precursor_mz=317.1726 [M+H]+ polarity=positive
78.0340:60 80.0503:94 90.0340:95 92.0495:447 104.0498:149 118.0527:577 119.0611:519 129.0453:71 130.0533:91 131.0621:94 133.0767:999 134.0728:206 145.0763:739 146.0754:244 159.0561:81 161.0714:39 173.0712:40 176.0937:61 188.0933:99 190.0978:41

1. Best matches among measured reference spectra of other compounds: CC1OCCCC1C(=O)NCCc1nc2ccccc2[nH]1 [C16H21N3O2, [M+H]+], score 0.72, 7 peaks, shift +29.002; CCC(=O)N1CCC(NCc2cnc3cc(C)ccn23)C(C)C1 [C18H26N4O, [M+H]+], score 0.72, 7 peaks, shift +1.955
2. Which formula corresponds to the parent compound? C15H20N6O2
3. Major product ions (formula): 188.0933 C9H10N5+, 133.0767 C8H9N2+, 131.0621 C8H7N2+, 119.0611 C7H7N2+, 118.0527 C7H6N2+, 104.0498 C7H6N+, 92.0495 C6H6N+, 90.0340 C6H4N+
4. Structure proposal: Cn1nnnc1-c1cccc(NC(=O)CNC(=O)C(C)(C)C)c1
5. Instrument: Bruker timsTOF Pro 2
6. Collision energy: 60 eV
7. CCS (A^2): 172.7
